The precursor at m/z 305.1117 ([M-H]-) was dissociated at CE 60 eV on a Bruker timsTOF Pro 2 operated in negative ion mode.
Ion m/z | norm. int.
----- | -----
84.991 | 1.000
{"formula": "C13H17F3N2O3", "fragments": "84.991 CF3O-", "smiles": "CC(NC(=O)N(C)CCO)c1ccc(OC(F)(F)F)cc1"}
